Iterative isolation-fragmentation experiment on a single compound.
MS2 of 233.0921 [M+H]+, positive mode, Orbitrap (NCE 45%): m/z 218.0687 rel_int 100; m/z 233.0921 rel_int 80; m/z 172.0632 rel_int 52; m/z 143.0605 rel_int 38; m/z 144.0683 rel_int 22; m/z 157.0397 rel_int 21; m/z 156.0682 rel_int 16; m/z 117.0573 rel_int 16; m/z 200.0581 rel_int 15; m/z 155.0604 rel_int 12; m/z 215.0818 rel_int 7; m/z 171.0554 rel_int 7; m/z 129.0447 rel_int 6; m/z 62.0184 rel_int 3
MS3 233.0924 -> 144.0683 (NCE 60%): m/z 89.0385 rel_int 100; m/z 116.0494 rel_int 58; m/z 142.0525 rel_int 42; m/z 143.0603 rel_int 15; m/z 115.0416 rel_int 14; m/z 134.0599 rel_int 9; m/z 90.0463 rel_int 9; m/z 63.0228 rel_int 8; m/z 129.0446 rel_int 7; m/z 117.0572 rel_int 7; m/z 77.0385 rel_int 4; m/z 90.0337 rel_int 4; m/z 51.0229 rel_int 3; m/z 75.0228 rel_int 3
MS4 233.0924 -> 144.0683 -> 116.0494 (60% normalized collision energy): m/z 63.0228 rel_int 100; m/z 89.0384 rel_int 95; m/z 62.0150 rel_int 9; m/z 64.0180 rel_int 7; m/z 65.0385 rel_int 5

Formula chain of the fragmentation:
C12H13N2O3+ -(C3H5O3)-> C9H8N2+ -(CH2N)-> C8H6N+
1. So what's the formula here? C12H12N2O3
2. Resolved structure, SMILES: COc1ccc(C)cc1-n1ccc(C(=O)O)n1
